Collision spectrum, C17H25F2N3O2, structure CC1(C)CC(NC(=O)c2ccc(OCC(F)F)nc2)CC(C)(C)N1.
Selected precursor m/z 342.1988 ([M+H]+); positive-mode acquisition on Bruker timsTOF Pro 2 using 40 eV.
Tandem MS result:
81.0711,5% (C6H9+)|123.1178,12% (C9H15+)|158.0424,2% (C7H6F2NO+)|186.0368,100% (C8H6F2NO2+)|203.0637,3% (C8H9F2N2O2+)|
269.1102,4% (C13H15F2N2O2+)
Collision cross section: 186.6
